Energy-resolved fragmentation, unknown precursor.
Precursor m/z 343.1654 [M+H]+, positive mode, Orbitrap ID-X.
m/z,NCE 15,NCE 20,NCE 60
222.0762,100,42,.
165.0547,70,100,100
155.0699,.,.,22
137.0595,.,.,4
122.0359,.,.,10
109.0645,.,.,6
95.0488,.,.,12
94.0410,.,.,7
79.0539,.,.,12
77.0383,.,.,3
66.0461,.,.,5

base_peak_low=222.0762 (C11H12NO4+); base_peak_high=165.0547 (C9H9O3+)
FORMULA: C19H22N2O4
SMILES: COc1ccc(C(=O)NCC(=O)Nc2cc(C)cc(C)c2)cc1OC
